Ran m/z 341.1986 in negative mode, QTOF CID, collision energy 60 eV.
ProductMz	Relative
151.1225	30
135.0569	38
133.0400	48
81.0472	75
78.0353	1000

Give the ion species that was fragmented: [M-H]-
What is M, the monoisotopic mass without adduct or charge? 342.2056
Formulas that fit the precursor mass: C19H26N4O2 (+0.9 ppm), C16H30ClF3N2 (+2.7 ppm), C14H32FN2O4P (-7.3 ppm); 33 CHNOPSFCl formulas within 10 ppm
Give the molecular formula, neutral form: C19H26N4O2
Fragment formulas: 151.1225 C9H15N2-, 135.0569 C7H7N2O-, 133.0400 C7H5N2O-, 81.0472 C4H5N2-, 78.0353 C5H4N-
Suggested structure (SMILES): CCC(CC)n1ncc(C(=O)NC2CCOC2c2ccncc2)c1C
